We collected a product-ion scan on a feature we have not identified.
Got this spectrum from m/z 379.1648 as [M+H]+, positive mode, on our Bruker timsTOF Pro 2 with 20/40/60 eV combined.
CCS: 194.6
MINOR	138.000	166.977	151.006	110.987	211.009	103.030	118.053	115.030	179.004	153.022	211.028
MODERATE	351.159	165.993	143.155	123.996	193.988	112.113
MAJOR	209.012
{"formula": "C17H23ClN6O2", "smiles": "COc1cc(-n2cnnn2)c(Cl)cc1C(=O)N(C)CC1CCCN(C)C1"}
